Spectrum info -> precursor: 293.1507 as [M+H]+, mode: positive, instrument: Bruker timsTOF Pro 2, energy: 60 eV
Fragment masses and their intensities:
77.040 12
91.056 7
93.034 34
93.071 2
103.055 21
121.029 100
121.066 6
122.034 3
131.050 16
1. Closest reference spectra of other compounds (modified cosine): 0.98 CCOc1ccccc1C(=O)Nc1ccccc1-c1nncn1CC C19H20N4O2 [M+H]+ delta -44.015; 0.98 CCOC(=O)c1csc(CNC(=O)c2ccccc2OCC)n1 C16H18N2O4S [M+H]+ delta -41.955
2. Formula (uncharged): C15H20N2O4
3. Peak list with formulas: 121.029 C7H5O2+; 103.055 C8H7+; 93.034 C6H5O+
4. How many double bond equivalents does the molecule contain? 7
5. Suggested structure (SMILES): CCOc1ccccc1C(=O)N1CCOC(C(=O)NC)C1
